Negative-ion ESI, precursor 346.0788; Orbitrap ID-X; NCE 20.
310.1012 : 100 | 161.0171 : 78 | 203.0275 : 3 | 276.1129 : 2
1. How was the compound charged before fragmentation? [M+Cl]-
2. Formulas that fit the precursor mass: C11H16F3N3O4 (+0.3 ppm), C17H17N3OS (+0.5 ppm), C14H18FN3O2S (-3.1 ppm), C14H15F2N3O3 (+4.0 ppm), C8H18ClN7O4 (-4.8 ppm); 19 CHNOPSFCl formulas within 5 ppm
3. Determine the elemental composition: C17H17N3OS
4. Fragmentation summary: 310.1012 C17H16N3OS-; 161.0171 C8H5N2S-
5. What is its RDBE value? 11
6. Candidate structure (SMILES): Cc1ccc(NC(=O)CSCc2nc3ccccc3[nH]2)cc1
